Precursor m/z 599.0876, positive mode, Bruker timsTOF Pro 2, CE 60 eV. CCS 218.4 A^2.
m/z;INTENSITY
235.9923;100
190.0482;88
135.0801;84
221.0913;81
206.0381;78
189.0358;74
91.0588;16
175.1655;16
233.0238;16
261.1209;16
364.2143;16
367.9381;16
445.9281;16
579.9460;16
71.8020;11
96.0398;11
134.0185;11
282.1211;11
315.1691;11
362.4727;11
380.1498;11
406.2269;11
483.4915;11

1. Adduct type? [2M+H]+
2. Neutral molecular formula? C11H13N3O3S2
3. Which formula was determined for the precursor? C22H27N6O6S4+
4. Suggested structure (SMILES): CCOCc1cccc(S(=O)(=O)Nc2nncs2)c1
